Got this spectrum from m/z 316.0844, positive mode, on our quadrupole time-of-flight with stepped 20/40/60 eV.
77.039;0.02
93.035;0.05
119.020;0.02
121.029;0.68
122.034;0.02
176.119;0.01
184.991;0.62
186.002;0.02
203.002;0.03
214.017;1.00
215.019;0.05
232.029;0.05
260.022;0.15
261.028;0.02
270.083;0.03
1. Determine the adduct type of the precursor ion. [M+H]+
2. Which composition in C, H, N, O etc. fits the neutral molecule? C13H17NO6S
3. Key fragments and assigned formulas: 214.017 C8H8NO4S+; 184.991 C7H5O4S+; 121.029 C7H5O2+
4. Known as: 2-[N-(butan-2-yl)-1,3-dioxaindane-4-sulfonamido]acetic acid
5. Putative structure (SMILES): CCC(C)N(CC(=O)O)S(=O)(=O)c1cccc2c1OCO2
